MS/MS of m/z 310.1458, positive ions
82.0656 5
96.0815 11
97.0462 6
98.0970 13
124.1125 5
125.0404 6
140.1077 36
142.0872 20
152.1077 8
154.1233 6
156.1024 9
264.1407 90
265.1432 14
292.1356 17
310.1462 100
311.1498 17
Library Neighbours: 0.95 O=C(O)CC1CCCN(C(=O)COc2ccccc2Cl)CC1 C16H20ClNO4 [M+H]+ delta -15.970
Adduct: [M+H]+
Neutral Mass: 309.1376
Formula: C16H20FNO4
Fragments: 292.1356 C16H19FNO3+, 264.1407 C15H19FNO2+, 142.0872 C7H12NO2+, 140.1077 C8H14NO+, 98.0970 C6H12N+
Smiles: O=C(O)CC1CCCN(C(=O)COc2ccccc2F)CC1
Instrument: Bruker timsTOF Pro 2
Collision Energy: 20/40/60 eV combined
